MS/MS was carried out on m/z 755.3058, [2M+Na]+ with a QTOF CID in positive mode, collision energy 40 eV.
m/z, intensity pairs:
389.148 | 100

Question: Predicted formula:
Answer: C21H22N2O4
Question: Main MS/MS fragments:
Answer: 389.148 C21H22N2NaO4+
